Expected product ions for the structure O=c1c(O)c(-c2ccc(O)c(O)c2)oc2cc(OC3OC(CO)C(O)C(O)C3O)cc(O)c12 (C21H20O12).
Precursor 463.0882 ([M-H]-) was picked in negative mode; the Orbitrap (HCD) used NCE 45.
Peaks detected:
121.029|6 151.003|25[C7H3O4-] 175.003|6[C9H3O4-] 178.998|2 273.040|2[C14H9O6-] 300.027|26[C15H8O7-] 301.035|100[C15H9O7-]
